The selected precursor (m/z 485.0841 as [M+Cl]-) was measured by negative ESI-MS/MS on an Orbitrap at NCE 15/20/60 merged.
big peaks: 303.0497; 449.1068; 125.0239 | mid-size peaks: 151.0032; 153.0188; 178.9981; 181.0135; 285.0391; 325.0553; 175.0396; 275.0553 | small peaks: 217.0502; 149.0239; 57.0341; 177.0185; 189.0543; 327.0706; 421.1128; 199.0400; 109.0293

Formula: C21H22O11
Groups: ketone; phenol; alcohol; glycoside; benzene ring
Smiles: c1cc(O)c(O)cc1C1Oc2cc(OC3OC(C)C(O)C(O)C3O)cc(O)c2C(=O)C1O
Name: Taxifolin 7-O-rhamnoside
